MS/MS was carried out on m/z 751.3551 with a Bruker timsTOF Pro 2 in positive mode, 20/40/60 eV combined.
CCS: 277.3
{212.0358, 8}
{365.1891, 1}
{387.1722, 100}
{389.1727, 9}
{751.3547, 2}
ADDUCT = [2M+Na]+
FORMULA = C19H28N2O3S
SMILES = Cc1ccc(C2CC(C)N(C(=O)NCC3CCCCS3(=O)=O)C2)cc1
NAME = N-[(1,1-dioxo-1lambda6-thian-2-yl)methyl]-2-methyl-4-(4-methylphenyl)pyrrolidine-1-carboxamide
